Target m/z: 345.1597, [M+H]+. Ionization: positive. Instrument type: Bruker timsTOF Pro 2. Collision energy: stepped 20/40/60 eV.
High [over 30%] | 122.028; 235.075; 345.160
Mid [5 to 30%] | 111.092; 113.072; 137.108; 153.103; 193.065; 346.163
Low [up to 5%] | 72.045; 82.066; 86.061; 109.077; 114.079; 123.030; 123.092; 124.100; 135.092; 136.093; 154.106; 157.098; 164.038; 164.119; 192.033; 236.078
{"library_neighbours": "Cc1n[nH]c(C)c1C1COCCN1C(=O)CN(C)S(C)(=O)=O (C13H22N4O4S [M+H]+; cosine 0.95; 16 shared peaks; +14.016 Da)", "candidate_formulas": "C14H24N4O4S (+1.7 ppm), C17H20F4N2O (+3.6 ppm), C16H31Cl2FS (+4.8 ppm), C12H23F3N4O2S (+8.8 ppm); 62 CHNOPSFCl formulas within 10 ppm", "formula": "C14H24N4O4S", "smiles": "S(C)(=O)(=O)N(C)CC(=O)N1CCOCC1c1c(C)nn(C)c1C"}
